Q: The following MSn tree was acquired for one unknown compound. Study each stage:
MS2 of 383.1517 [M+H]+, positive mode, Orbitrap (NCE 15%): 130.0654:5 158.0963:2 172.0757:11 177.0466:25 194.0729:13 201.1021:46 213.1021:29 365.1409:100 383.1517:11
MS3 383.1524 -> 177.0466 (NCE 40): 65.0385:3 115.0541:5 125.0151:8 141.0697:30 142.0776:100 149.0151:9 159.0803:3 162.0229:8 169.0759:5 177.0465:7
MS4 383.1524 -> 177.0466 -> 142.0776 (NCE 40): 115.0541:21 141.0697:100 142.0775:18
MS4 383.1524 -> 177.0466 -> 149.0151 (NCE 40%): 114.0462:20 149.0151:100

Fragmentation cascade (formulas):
C22H24ClN2O2+ -(C11H14N2O2)-> C11H10Cl+ -(Cl)-> C11H10+
C22H24ClN2O2+ -(C11H14N2O2)-> C11H10Cl+ -(C2H4)-> C9H6Cl+
Question: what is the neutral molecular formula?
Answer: C22H23ClN2O2
Question: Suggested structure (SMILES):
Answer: c1(C2(O)CCN(C(=O)CCc3c[nH]c4ccccc34)CC2)ccc(Cl)cc1
Question: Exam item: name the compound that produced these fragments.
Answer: 1-[4-(4-chlorophenyl)-4-hydroxypiperidin-1-yl]-3-(1H-indol-3-yl)propan-1-one
